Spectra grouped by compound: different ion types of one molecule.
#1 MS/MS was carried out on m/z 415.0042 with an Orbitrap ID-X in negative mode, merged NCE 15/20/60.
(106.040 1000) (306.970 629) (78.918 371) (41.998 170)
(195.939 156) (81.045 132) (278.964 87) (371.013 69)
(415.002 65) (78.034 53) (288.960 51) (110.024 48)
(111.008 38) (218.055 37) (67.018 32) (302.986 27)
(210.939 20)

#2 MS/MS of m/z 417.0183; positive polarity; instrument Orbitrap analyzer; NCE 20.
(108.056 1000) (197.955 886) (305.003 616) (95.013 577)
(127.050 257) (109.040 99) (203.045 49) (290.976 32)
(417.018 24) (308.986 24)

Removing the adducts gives 416.0115 from 415.0042 as [M-H]-, 416.0110 from 417.0183 as [M+H]+.
{"formula": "C17H13BrN4O4", "fragments": "from the [M+H]+ precursor, 305.003 C12H10BrN4O+, 197.955 C7H5BrNO+, 109.040 C5H5N2O+, 108.056 C5H6N3+, 95.013 C5H3O2+", "smiles": "Cc1cc(C(=O)NN=Cc2cc(Br)ccc2OC(=O)c2ccco2)n[nH]1"}
